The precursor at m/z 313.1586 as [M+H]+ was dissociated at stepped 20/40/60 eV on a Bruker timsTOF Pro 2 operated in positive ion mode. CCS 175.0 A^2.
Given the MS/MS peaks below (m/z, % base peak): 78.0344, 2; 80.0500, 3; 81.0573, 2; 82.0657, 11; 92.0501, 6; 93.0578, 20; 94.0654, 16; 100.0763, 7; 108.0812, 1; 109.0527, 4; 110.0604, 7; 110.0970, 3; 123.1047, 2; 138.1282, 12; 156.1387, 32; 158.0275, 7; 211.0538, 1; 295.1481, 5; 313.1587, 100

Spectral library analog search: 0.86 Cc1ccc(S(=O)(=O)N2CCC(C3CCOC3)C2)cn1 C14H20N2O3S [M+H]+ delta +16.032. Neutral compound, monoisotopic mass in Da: 312.1508. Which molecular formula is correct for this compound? C15H24N2O3S. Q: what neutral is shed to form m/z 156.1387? C6H7NO2S. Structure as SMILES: Cc1ccc(S(=O)(=O)N2CCC(C(C)(C)C)C(O)C2)cn1.
